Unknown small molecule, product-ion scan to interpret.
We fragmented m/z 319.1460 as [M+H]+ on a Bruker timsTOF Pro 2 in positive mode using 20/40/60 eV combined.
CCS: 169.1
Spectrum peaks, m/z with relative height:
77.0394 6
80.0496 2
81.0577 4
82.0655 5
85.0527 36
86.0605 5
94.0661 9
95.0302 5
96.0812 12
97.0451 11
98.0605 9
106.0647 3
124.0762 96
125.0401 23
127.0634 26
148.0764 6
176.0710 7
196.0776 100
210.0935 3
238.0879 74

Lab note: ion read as [M+H]+, so M = 319.1460 - 1.0073 = 318.1387 Da.
For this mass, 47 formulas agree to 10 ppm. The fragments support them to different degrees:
C10H19FN8OS +0.2 ppm, 100%
C17H19FN2O3 +2.4 ppm, 100%
C12H20ClFN6O +5.1 ppm, 100%
C11H20FN6O2P +5.6 ppm, 100%
C20H18N2O2 +6.0 ppm, 96%
Parsimony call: C17H19FN2O3 (+2.4 ppm, RDBE 9) beats C10H19FN8OS, which covers the fragments equally but needs more heteroatom kinds.
How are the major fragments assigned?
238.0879 C12H13FNO3+, loss of C5H7N
196.0776 C10H11FNO2+, loss of C7H9NO
127.0634 C6H9NO2+, loss of C11H11FNO
125.0401 C7H6FO+, loss of C10H14N2O2
124.0762 C7H10NO+, loss of C10H10FNO2
98.0605 C5H8NO+, loss of C12H12FNO2
97.0451 C6H6F+, loss of C11H14N2O3
96.0812 C6H10N+, loss of C11H10FNO3
85.0527 C4H7NO+, loss of C13H13FNO2
Final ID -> C1OCCN(C(=O)COc2ccccc2F)C1c1cccn1C | C17H19FN2O3
